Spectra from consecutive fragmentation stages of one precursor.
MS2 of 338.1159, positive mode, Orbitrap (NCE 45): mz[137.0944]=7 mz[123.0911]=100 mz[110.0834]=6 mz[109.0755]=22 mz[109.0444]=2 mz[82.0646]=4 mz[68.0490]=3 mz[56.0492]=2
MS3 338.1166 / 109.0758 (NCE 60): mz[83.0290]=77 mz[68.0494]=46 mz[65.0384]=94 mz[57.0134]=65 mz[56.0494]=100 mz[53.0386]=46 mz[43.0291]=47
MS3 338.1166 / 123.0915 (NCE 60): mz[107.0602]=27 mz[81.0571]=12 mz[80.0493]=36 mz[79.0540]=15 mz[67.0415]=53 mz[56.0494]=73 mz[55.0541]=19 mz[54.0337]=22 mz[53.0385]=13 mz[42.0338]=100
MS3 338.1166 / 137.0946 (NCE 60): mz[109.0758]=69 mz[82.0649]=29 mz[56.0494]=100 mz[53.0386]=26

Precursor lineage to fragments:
C15H20N3O4S+, minus C9H11NO4S gives C6H9N2+
C15H20N3O4S+, minus C8H9NO4S gives C7H11N2+
C15H20N3O4S+, minus C8H9O4S gives C7H11N3+
1. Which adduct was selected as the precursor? [M+H]+
2. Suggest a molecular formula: C15H19N3O4S
3. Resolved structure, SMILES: c1cc(S(=O)(=O)NCCc2cc(C)n(C)n2)ccc1C(=O)OC
